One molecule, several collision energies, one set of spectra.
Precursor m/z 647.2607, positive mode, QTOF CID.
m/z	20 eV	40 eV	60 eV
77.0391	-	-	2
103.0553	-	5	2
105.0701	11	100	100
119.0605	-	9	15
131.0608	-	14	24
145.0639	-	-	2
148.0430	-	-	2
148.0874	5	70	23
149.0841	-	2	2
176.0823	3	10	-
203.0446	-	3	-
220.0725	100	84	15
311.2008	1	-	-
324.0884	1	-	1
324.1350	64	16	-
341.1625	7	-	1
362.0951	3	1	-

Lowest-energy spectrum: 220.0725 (C10H10N3O3+) on top. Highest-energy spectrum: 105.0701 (C8H9+) on top.
{"adduct": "[2M+H]+", "fragments": "324.1350 C18H18N3O3+; 220.0725 C10H10N3O3+; 176.0823 C9H10N3O+; 131.0608 C8H7N2+; 119.0605 C7H7N2+; 105.0701 C8H9+", "formula": "C18H17N3O3", "smiles": "CC(NC(=O)Cn1c(-c2ccccc2)noc1=O)c1ccccc1"}
